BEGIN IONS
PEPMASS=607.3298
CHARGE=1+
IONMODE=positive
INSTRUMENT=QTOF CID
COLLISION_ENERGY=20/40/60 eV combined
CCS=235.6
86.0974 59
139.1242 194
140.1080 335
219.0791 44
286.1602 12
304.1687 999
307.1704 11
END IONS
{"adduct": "[2M+H]+", "neutral_mass": "303.1617", "formula": "C13H25N3O3S", "smiles": "O=C1CCCCCN1CCNS(=O)(=O)N1CCCCC1"}
